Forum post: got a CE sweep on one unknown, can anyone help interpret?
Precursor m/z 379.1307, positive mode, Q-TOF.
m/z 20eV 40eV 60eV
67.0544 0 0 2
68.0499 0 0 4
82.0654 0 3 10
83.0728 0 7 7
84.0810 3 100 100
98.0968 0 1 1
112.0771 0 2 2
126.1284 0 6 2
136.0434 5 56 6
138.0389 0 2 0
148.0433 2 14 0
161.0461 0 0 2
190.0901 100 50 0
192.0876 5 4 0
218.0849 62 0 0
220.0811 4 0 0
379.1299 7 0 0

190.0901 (C8H16NO2S+) dominates at low energy and 84.0810 (C5H10N+) at high energy.
1. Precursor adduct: [M+H]+
2. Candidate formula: C16H21F3N2O3S
3. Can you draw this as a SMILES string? CCCS(=O)(=O)N1CCCC(C(=O)Nc2cccc(C(F)(F)F)c2)C1
